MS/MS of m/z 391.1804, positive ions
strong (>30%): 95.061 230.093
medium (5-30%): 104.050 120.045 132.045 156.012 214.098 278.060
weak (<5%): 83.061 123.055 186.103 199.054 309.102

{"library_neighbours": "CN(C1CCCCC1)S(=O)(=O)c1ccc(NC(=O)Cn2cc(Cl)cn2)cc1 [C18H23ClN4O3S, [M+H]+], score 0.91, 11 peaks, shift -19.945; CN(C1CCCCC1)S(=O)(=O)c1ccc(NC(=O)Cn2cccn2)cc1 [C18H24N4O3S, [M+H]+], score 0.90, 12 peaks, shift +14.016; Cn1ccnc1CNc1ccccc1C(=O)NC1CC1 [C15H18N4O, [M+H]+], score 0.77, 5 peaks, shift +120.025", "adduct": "[M+H]+", "neutral_mass": "390.1726", "formula": "C19H26N4O3S", "precursor_ion": "C19H27N4O3S+", "smiles": "Cc1cnn(CC(=O)Nc2ccc(S(=O)(=O)N(C)C3CCCCC3)cc2)c1", "name": "N-{4-[cyclohexyl(methyl)sulfamoyl]phenyl}-2-(4-methyl-1H-pyrazol-1-yl)acetamide", "instrument": "Bruker timsTOF Pro 2", "collision_energy": "40 eV", "ccs": "206.2"}
